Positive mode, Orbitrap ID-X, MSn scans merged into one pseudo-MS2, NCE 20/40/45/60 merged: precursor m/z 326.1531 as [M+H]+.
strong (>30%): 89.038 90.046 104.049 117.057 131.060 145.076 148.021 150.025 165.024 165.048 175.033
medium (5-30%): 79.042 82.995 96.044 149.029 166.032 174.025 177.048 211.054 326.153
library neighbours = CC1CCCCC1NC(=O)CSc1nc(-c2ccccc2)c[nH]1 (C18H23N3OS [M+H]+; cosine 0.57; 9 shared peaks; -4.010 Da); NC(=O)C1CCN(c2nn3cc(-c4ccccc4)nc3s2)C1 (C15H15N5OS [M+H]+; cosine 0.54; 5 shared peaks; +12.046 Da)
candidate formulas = C13H25F2N3S2 (+0.1 ppm), C15H23N3O3S (-0.6 ppm), C16H16FN7 (+2.2 ppm), C23H19NO (-2.6 ppm), C12H24FN3O4S (-4.1 ppm); 18 CHNOPSFCl formulas within 5 ppm
formula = C15H23N3O3S
fragments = 175.033 C9H7N2S+; 165.048 C8H9N2S+; 150.025 C7H6N2S+; 145.076 C9H9N2+; 131.060 C8H7N2+; 117.057 C8H7N+; 104.049 C7H6N+; 79.042 C5H5N+
rdbe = 6
groups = alcohol; sulfonamide; pyridine; piperidine; pyrrolidine
smiles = O=S(=O)(c1cccnc1N1CCC(CO)C1)N1CCCCC1
